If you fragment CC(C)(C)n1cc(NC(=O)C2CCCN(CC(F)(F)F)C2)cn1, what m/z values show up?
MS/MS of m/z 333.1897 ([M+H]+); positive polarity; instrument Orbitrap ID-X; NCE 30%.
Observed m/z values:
[57.0699:3] C4H9+|[84.0556:7] C3H6N3+|[140.1183:8] C7H14N3+|[157.0759:11]|[166.0839:72] C7H11F3N+|[178.1340:3] C10H16N3+|[194.0788:30] C8H11F3NO+|[202.0662:11]|[204.1499:3] C12H18N3+|[277.1275:100] C11H16F3N4O+|[315.1790:2] C15H22F3N4+|[333.1902:8] C15H24F3N4O+
